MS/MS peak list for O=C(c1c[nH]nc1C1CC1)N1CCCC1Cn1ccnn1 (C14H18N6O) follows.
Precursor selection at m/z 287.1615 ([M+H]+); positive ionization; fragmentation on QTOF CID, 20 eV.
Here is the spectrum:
+++ above 30% of base peak: m/z 218.129 [C12H16N3O+]
++ 5-30%: m/z 287.161 [C14H19N6O+] 153.114 [C7H13N4+] 135.055 [C7H7N2O+]
